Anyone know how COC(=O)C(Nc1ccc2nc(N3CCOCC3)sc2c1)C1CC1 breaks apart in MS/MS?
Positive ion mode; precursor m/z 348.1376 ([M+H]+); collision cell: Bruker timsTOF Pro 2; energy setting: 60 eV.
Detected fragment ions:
(177.0366,1.00)
(150.0253,0.40)
(190.0441,0.32)
(176.0334,0.29)
(164.0341,0.25)
(163.0286,0.23)
(162.0259,0.23)
(189.0382,0.21)
(191.0514,0.18)
(220.0673,0.12)
(149.0200,0.10)
(235.0783,0.09)
